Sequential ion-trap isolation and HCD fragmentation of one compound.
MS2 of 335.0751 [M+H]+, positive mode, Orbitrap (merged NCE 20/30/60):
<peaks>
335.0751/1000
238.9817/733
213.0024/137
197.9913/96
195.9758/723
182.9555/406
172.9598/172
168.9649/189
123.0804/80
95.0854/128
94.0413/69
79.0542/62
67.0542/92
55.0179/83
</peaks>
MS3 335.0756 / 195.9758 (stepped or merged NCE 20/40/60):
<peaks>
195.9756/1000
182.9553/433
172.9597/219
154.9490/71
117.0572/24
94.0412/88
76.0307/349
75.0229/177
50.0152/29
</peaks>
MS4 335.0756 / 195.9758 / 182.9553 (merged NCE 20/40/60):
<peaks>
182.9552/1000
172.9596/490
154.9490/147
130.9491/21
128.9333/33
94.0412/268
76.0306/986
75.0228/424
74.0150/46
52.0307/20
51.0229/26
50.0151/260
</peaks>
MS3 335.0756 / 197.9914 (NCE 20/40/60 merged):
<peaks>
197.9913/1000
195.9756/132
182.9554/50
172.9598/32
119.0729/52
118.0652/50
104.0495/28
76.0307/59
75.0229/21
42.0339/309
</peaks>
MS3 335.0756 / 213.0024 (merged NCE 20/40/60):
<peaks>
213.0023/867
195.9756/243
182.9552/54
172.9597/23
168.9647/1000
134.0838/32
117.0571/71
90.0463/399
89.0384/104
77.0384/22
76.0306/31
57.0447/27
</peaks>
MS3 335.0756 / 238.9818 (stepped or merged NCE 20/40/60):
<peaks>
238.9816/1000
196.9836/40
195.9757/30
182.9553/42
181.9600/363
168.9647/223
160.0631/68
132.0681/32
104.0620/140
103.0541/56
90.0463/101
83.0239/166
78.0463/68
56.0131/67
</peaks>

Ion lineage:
C16H20BrN2O+, minus C8H13NO gives C8H7BrN+
C16H20BrN2O+, minus C8H11NO gives C8H9BrN+
C16H20BrN2O+, minus C8H10O gives C8H10BrN2+
C16H20BrN2O+, minus C7H12 gives C9H8BrN2O+
FORMULA: C16H19BrN2O
SMILES: CC(=NNC(=O)C1C2CCCCC21)c1ccc(Br)cc1
NAME: N'-[(1E)-1-(4-bromophenyl)ethylidene]bicyclo[4.1.0]heptane-7-carbohydrazide
